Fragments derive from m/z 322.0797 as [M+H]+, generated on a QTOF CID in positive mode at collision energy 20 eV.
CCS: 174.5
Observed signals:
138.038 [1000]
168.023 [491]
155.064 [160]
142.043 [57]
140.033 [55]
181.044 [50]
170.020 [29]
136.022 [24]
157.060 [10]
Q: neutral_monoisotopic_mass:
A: 321.0718
Q: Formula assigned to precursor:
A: C13H16N5OS2+
Q: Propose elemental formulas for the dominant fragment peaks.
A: 168.023 C6H6N3OS+; 155.064 C7H11N2S+; 138.038 C7H8NS+
Q: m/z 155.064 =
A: C7H11N2S+
Q: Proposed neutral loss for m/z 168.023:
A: C7H10N2S
Q: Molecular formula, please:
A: C13H15N5OS2
Q: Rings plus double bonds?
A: 9
Q: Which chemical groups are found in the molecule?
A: urea; thiazole
Q: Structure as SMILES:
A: O=C(Nc1nnc(C2CC2)s1)NC(c1nccs1)C1CC1
